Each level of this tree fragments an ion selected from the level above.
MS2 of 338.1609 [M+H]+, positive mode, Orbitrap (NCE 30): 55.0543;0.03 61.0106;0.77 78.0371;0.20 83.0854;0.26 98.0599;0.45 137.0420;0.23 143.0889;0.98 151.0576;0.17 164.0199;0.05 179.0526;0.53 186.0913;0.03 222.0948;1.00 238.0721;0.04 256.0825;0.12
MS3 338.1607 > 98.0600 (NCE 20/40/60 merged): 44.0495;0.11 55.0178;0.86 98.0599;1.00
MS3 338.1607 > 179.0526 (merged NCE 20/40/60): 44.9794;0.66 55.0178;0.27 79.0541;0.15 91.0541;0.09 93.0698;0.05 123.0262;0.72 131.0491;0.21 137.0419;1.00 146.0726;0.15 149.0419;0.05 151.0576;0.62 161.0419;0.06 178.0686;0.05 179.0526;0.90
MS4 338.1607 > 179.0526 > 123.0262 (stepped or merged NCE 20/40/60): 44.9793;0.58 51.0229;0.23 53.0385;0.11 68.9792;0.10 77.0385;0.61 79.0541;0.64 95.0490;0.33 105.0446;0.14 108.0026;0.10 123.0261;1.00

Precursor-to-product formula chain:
C18H28NOS2+ -(C13H20S2)-> C5H8NO+
C18H28NOS2+ -(C8H17NS)-> C10H11OS+ -(C3H4O)-> C7H7S+
- Give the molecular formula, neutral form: C18H27NOS2
- Record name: N-[2-(cyclohexylsulfanyl)ethyl]-3-[(4-methylphenyl)sulfanyl]propanamide
- What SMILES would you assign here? c1cc(C)ccc1SCCC(=O)NCCSC1CCCCC1
